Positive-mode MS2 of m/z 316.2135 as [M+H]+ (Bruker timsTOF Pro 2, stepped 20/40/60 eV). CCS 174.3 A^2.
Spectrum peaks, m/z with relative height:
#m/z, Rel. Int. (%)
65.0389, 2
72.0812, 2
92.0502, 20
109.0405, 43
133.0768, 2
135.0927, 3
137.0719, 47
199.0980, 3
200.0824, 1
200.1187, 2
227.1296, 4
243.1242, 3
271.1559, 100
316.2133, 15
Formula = C17H25N5O
Groups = amide, tertiary amine, pyridine, pyrazole
Smiles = CCn1nc(C)cc1C(=O)N(CCN(C)C)Cc1ccccn1
